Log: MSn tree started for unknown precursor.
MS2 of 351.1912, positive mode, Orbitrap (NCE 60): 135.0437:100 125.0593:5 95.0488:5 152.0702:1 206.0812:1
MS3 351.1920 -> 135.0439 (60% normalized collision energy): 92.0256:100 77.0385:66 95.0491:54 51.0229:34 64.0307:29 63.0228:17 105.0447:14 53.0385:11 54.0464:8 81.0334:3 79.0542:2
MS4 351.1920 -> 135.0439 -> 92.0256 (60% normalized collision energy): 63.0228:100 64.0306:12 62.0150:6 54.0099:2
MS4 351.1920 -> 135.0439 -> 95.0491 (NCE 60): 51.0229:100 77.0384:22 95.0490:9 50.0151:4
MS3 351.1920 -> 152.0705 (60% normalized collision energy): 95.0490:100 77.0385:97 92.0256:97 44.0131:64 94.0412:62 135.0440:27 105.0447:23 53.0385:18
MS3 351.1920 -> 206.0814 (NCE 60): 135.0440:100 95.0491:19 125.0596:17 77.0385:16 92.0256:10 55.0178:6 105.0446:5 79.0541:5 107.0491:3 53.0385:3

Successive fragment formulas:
C18H27N2O5+ -(C10H20N2O3)-> C8H7O2+ -(C2H3O)-> C6H4O+
C18H27N2O5+ -(C10H20N2O3)-> C8H7O2+ -(C2O)-> C6H7O+
C18H27N2O5+ -(C10H17NO3)-> C8H10NO2+
C18H27N2O5+ -(C7H15NO2)-> C11H12NO3+
Question: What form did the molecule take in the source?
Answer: [M+H]+
Question: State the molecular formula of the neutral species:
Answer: C18H26N2O5
Question: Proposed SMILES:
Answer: COC(=O)C(CC(C)C)NC(=O)CCNC(=O)c1ccc(OC)cc1
